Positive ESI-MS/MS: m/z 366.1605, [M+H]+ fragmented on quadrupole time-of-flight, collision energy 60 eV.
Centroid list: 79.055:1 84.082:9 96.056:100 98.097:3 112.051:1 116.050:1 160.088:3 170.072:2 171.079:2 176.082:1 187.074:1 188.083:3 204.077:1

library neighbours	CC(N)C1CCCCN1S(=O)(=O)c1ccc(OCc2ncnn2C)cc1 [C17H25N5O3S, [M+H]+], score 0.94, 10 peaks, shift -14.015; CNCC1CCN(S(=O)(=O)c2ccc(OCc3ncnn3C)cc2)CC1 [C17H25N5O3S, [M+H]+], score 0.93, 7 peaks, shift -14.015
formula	C16H23N5O3S
diagnostic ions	84.082 = tetrahydropyridinium (piperidine type)
name	1-(1-{4-[(1-methyl-1H-1,2,4-triazol-5-yl)methoxy]benzenesulfonyl}piperidin-2-yl)methanamine
smiles	C(N)C1CCCCN1S(=O)(=O)c1ccc(OCc2ncnn2C)cc1
